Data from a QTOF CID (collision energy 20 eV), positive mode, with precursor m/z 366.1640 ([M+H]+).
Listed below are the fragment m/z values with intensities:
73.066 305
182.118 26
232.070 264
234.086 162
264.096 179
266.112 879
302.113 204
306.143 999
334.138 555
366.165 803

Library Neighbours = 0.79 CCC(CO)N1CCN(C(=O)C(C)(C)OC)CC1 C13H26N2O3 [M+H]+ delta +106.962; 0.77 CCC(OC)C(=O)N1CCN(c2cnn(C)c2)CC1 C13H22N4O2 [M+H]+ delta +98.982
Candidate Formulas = C15H22F3N3O4 (+1.3 ppm), C12H23N5O8 (+5.6 ppm), C18H19N7O2 (-9.0 ppm), C13H24FN5O4S (+9.4 ppm); 70 CHNOPSFCl formulas within 10 ppm
Formula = C15H22F3N3O4
Smiles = COC(C)(C)C(=O)N1CCC(OC)(c2nc(CC(F)(F)F)no2)CC1
